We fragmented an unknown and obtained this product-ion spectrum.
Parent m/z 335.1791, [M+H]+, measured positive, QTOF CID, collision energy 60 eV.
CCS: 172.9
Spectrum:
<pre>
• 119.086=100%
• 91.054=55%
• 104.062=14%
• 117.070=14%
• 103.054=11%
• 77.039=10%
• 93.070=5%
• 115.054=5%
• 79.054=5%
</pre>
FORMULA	C18H26N2O2S
NAME	1-(2-{[(2,5-dimethylphenyl)methyl]sulfanyl}propanoyl)piperidine-4-carboxamide
SMILES	Cc1ccc(C)c(CSC(C)C(=O)N2CCC(C(N)=O)CC2)c1
